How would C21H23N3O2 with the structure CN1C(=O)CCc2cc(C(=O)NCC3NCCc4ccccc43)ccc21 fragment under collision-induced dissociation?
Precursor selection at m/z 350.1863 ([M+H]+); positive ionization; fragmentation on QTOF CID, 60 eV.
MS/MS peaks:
188.071 100 C11H10NO2+
132.081 52 C9H10N+
117.058 45 C8H7N+
160.076 41 C10H10NO+
118.065 20 C8H8N+
115.055 17 C9H7+
91.054 16 C7H7+
142.066 15 C10H8N+
131.073 11 C9H9N+
129.070 8 C10H9+
130.067 8 C9H8N+
105.070 6 C8H9+
103.055 5 C8H7+
128.062 4 C10H8+
132.045 4 C8H6NO+
